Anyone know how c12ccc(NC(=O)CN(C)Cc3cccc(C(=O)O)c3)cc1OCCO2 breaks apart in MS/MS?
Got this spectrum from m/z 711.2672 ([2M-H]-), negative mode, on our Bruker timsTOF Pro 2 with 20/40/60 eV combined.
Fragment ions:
150.056 (25, C8H8NO2-), 283.108 (92, C16H15N2O3-), 311.139 (91, C18H19N2O3-), 355.129 (999, C19H19N2O5-)
CCS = 256.2
